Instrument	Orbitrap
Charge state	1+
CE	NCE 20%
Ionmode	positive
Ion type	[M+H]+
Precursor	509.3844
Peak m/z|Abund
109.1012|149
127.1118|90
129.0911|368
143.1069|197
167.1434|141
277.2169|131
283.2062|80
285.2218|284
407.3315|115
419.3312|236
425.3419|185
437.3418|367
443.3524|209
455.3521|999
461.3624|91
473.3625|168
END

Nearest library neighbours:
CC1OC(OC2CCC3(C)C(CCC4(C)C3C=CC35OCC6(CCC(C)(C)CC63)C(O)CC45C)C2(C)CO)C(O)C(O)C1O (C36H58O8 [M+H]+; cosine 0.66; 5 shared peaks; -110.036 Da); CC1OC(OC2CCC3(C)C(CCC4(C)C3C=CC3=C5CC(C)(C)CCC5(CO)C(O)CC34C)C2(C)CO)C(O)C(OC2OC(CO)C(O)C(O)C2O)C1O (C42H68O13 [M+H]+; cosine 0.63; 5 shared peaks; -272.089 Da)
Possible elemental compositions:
C23H52N6O4S (+0.1 ppm), C30H52O6 (+1.4 ppm), C28H49FN4O3 (-3.4 ppm), C27H44N10 (+4.1 ppm), C29H53N2O3P (-4.4 ppm); 29 CHNOPSFCl formulas within 5 ppm
What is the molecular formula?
C30H52O6
Propose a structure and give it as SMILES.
CC(C)(O)C(O)CCC(CO)C1CCC2(C)C3=C(CC(O)C12C)C1(C)CC(O)C(O)C(C)(C)C1CC3
Known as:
Fasciculol C
